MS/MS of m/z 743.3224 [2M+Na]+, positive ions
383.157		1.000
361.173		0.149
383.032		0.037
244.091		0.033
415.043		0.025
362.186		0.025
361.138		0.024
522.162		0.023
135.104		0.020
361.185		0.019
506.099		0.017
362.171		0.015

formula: C19H24N2O5
precursor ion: C38H48N4NaO10+
fragments: 383.157 C19H24N2NaO5+
rdbe: 9
smiles: O=C(O)CC1CN(C(=O)C2CC(=O)N(CCc3ccccc3)C2)CCO1
instrument: Bruker timsTOF Pro 2
collision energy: 20/40/60 eV combined
ccs: 249.3
